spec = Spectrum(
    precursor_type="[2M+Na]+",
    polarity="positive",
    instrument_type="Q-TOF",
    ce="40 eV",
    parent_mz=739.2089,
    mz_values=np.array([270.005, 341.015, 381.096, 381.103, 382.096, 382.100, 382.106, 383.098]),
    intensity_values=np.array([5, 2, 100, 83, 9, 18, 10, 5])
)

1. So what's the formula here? C17H18N4O3S
2. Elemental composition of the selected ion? C34H36N8NaO6S2+
